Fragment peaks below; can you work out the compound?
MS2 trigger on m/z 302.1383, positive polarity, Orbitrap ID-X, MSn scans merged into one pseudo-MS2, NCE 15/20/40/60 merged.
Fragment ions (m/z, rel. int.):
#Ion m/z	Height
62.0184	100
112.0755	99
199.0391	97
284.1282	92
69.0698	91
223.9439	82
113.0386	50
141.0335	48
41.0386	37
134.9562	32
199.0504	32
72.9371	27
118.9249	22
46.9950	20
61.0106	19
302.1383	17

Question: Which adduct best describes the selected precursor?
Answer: [M+H]+
Question: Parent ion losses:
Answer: H2O (water) to 284.1282
Question: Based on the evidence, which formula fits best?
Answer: C17H19NO4
Question: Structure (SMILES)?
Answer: O=C(C1OC1C=Cc1ccc2c(c1)OCO2)N1CCCCC1
